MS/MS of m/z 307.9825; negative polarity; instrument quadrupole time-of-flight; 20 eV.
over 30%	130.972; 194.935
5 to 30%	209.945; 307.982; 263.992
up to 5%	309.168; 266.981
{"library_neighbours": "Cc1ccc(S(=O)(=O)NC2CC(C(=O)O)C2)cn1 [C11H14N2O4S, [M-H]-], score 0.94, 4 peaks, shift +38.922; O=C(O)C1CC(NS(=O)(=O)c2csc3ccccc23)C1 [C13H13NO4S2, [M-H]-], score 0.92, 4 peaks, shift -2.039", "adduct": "[M-H]-", "candidate_formulas": "C10H12ClNO4S2 (+0.5 ppm), C10H10Cl2FN3OS (-2.6 ppm), C7H13ClFNO5S2 (-3.2 ppm), C8H5F2N3O6S (+9.9 ppm); 65 CHNOPSFCl formulas within 10 ppm", "formula": "C10H12ClNO4S2", "precursor_ion": "C10H11ClNO4S2-", "groups": "carboxylic acid, sulfonamide, thiophene, aryl chloride", "smiles": "Cc1cc(S(=O)(=O)NC2CC(C(=O)O)C2)sc1Cl"}
